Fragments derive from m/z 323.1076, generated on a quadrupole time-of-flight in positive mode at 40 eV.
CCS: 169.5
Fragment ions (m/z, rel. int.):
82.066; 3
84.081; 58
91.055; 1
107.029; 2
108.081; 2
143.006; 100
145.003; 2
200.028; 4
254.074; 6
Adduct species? [M+H]+. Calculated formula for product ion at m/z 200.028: C9H8ClFNO+. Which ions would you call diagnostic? 84.081 = tetrahydropyridinium (piperidine type). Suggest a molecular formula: C15H16ClFN4O. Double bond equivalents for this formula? 9. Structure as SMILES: N1(C(=O)Cc2ccc(F)cc2Cl)CCC(n2ccnn2)CC1.
